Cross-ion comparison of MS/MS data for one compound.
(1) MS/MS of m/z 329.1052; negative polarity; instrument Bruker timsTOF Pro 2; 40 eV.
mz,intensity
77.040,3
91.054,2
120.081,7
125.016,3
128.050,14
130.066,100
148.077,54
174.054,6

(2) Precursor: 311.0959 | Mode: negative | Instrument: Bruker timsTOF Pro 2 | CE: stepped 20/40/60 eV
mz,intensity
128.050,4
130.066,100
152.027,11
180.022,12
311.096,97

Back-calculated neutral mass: 330.1125 from 329.1052 as [M-H]-, 330.1137 from 311.0959 as [M-H-H2O]-.
Q: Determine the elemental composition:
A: C18H19ClN2O2
Q: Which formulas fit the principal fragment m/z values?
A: from the [M-H-H2O]- precursor, 180.022 C9H7ClNO-; 152.027 C8H7ClN-; 130.066 C9H8N-; 128.050 C9H6N-
Q: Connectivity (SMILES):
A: Cc1cc(CNC(=O)NC2c3ccccc3CC2O)ccc1Cl
